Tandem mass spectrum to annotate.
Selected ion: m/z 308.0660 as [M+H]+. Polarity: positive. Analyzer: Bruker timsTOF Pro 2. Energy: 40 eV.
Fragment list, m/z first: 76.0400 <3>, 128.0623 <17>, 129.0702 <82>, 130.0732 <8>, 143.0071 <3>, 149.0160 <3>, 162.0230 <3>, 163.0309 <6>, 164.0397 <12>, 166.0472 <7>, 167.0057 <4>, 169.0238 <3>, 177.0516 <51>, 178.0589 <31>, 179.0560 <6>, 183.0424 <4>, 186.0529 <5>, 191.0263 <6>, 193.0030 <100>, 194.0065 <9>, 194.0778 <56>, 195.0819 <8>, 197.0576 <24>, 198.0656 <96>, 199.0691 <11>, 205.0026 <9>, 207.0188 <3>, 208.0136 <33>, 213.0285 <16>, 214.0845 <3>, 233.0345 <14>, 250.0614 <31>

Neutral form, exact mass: 307.0587
Calculated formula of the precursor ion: C13H14ClF3NO2+
Fragmentation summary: 194.0778 C11H10F2N+, 193.0030 C8H5ClF3+, 129.0702 C10H9+
m/z 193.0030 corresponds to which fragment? C8H5ClF3+
Q: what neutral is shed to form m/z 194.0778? C2H4ClFO2
So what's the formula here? C13H13ClF3NO2
Note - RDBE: 6
Functional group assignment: amide, alcohol, benzene ring, trifluoromethyl, aryl chloride
Candidate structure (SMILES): O=C(CO)NCC1(c2cc(C(F)(F)F)ccc2Cl)CC1
